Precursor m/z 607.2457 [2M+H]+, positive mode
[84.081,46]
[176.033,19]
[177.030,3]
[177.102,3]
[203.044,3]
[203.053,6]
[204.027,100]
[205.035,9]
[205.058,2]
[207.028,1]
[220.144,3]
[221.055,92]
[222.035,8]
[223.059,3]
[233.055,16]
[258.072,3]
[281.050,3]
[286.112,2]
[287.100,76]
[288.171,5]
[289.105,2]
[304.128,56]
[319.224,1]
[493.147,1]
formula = C13H16F3N3O2
smiles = NC1CCN(C(=O)c2ncccc2OCC(F)(F)F)CC1
instrument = Bruker timsTOF Pro 2
collision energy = 60 eV
ccs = 229.5
